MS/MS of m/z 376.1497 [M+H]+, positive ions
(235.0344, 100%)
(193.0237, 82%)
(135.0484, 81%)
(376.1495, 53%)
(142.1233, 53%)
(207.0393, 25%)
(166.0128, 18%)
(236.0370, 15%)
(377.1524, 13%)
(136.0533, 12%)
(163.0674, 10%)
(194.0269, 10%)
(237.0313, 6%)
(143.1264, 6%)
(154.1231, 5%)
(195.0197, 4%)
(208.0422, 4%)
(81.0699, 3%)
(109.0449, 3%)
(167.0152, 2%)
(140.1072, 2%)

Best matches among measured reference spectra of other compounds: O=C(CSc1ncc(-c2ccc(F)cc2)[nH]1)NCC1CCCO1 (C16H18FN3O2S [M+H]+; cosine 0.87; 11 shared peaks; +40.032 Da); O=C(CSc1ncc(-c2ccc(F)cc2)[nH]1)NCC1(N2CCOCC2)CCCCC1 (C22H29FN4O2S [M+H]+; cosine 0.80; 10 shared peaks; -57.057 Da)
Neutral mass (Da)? 375.1417
Candidate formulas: C13H22ClN7O4 (+0.6 ppm), C19H22FN3O2S (+2.0 ppm), C11H18F5N7O2 (-4.8 ppm), C12H23F2N3O8 (-7.7 ppm), C17H30NO2PS2 (-8.4 ppm); 96 CHNOPSFCl formulas within 10 ppm
Give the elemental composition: C19H22FN3O2S
Assign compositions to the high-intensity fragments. 235.0344 C11H8FN2OS+; 193.0237 C9H6FN2S+; 142.1233 C8H16NO+
Signature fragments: 109.0449 = fluorobenzyl
Functional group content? amide; thioether; benzene ring; morpholine; imidazole; aryl fluoride
Known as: 2-{[5-(4-fluorophenyl)-1H-imidazol-2-yl]sulfanyl}-1-(octahydro-2H-1,4-benzoxazin-4-yl)ethan-1-one
Structure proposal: O=C(CSc1ncc(-c2ccc(F)cc2)[nH]1)N1CCOC2CCCCC21
Instrument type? Bruker timsTOF Pro 2
CE: stepped 20/40/60 eV
Collision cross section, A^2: 194.0
